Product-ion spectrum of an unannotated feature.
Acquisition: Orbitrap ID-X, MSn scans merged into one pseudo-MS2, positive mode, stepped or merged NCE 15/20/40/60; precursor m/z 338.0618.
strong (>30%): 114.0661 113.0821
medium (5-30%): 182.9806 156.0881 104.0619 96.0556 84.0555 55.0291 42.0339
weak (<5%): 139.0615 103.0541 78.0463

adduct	[M+H]+
neutral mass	337.0538
formula	C13H16BrN5O
rdbe	8
smiles	n1[nH]c(C)nc1CNC(=O)NC(C)c1ccc(Br)cc1
